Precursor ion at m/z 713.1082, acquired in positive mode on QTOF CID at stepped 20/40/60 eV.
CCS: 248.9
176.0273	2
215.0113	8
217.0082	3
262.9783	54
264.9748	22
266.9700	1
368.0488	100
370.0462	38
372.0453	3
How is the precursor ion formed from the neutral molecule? [2M+Na]+
If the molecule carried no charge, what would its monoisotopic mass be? 345.0590
Which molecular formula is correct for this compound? C18H16ClNO2S
Top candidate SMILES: C(c1coc(-c2ccccc2Cl)n1)S(=O)Cc1ccc(C)cc1
